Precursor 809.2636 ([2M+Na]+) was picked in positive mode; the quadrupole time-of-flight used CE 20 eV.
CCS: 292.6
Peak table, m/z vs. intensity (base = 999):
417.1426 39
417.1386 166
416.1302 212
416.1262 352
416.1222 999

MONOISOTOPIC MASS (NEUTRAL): 393.1358
Best-fit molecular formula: C18H23N3O5S
